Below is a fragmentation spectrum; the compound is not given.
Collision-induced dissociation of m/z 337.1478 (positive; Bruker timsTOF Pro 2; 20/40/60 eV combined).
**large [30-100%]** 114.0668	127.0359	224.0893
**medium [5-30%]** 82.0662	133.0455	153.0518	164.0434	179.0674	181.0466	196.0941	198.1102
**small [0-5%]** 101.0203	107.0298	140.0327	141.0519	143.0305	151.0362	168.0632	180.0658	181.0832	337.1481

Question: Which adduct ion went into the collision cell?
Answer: [M+H]+
Question: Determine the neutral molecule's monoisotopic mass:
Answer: 336.1398
Question: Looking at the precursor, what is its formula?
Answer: C16H19F2N4O2+
Question: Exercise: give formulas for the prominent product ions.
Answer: 224.0893 C12H12F2NO+; 196.0941 C11H12F2N+; 181.0466 C10H7F2O+; 179.0674 C11H9F2+; 153.0518 C9H7F2+; 127.0359 C7H5F2+; 114.0668 C4H8N3O+; 82.0662 C5H8N+
Question: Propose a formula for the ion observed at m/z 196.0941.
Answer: C11H12F2N+
Question: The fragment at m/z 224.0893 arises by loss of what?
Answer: C4H7N3O
Question: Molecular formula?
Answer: C16H18F2N4O2
Question: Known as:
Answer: 2-(2,4-difluorophenyl)-N-[(5-methyl-1,2,4-oxadiazol-3-yl)methyl]piperidine-1-carboxamide
Question: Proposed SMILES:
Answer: Cc1nc(CNC(=O)N2CCCCC2c2ccc(F)cc2F)no1
